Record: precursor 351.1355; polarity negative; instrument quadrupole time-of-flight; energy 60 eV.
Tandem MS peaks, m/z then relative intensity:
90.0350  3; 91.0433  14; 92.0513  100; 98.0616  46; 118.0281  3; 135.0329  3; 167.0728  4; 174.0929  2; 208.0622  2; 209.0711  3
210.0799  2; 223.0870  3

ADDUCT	[M-H]-
NEUTRAL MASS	352.1423
PRECURSOR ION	C20H19N2O4-
FRAGMENTS	209.0711 C13H9N2O-, 98.0616 C5H8NO-, 92.0513 C6H6N-, 91.0433 C6H5N-
FORMULA	C20H20N2O4
RDBE	12
GROUPS	ester, amide, methoxy, benzene ring
SMILES	COC(=O)c1cccc(NC(=O)c2cccc(NC(=O)C3CC3C)c2)c1
